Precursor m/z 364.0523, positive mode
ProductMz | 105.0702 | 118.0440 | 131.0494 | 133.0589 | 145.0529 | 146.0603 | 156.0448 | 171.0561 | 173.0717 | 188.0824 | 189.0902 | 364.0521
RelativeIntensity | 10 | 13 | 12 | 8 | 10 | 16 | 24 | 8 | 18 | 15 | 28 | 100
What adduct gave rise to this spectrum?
[M+H]+
Assigned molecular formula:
C16H14ClN3O3S
Fragment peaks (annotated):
188.0824 C10H10N3O+; 173.0717 C10H9N2O+; 171.0561 C10H7N2O+; 156.0448 C10H6NO+
What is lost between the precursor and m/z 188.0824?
C6H5ClO2S
Output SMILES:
COc1ccccc1-c1cc(NS(=O)(=O)c2cccc(Cl)c2)[nH]n1
Instrument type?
Bruker timsTOF Pro 2
Energy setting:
20/40/60 eV combined
CCS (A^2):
184.9
